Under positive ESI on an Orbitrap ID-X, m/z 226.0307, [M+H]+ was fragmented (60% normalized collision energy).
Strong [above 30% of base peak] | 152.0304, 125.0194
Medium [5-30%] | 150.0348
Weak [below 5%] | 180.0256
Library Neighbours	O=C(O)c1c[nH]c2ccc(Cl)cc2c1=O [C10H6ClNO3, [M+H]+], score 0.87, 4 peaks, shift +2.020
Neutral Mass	225.0237
Formula	C10H5F2NO3
Smiles	O=C(O)c1coc(-c2c(F)cccc2F)n1
